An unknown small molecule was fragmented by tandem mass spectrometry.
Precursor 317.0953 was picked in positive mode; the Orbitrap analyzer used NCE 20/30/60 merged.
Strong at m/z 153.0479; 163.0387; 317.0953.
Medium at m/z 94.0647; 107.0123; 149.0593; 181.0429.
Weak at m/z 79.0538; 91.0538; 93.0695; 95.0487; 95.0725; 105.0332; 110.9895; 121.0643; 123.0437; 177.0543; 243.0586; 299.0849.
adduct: [M+H]+
formula: C16H16N2O3S
smiles: Cc1cc(C)nc(SCC(=O)c2ccc3c(c2)OCCO3)n1
